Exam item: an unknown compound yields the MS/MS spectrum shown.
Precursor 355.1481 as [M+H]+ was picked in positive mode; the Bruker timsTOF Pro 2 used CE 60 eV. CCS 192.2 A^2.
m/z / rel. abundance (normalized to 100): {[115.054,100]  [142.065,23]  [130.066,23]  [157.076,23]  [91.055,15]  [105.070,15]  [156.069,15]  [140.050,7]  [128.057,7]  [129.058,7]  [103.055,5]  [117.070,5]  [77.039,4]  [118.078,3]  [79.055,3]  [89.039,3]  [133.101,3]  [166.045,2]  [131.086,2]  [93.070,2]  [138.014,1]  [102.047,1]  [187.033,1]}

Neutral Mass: 354.1402
Precursor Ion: C20H23N2O2S+
Fragments: 157.076 C10H9N2+; 156.069 C10H8N2+; 142.065 C10H8N+; 140.050 C10H6N+; 130.066 C9H8N+; 129.058 C9H7N+; 117.070 C9H9+; 115.054 C9H7+
Diagnostic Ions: 77.039 = phenyl
Formula: C20H22N2O2S
Rdbe: 11
Groups: sulfonamide, benzene ring, pyridine
Smiles: CC(C)(C)c1ccc(S(=O)(=O)NCc2nccc3ccccc23)cc1
Name: 4-tert-butyl-N-[(isoquinolin-1-yl)methyl]benzene-1-sulfonamide
